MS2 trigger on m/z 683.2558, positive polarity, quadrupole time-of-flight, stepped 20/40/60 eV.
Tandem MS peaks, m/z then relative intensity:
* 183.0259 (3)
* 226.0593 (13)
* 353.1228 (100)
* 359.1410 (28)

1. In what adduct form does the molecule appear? [2M+Na]+
2. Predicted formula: C16H18N4O4
3. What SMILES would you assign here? Cc1cccc(-n2cc(C(=O)N3CCOCC3CC(=O)O)nn2)c1
